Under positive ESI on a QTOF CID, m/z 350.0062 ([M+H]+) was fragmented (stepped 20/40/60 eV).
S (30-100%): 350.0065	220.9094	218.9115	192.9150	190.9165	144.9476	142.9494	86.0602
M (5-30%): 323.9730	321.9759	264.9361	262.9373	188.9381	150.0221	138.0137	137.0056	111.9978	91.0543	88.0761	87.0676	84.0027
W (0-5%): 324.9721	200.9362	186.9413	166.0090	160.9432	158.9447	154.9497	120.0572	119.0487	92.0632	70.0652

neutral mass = 348.9983
fragments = 218.9115 C6H4BrO2S+, 190.9165 C5H4BrOS+, 142.9494 C5H4Br+
formula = C12H16BrNO4S
smiles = CCOc1ccc(Br)cc1S(=O)(=O)N1CCOCC1
